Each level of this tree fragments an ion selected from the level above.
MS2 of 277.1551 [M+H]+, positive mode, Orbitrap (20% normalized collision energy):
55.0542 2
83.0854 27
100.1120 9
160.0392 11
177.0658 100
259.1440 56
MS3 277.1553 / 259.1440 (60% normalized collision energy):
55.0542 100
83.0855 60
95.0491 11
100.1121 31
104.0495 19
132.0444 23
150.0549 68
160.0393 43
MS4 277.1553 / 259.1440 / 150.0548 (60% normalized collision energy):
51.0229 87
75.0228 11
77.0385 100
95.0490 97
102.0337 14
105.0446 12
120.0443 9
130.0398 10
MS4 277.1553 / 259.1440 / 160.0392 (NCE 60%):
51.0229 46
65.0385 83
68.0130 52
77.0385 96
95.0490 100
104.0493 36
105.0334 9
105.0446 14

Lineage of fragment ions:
C15H21N2O3+, minus H2O gives C15H19N2O2+, minus C6H13N gives C9H6NO2+
{"formula": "C15H20N2O3", "smiles": "CC(C)(O)C(C)(C)NC(=O)Cc1noc2ccccc12"}
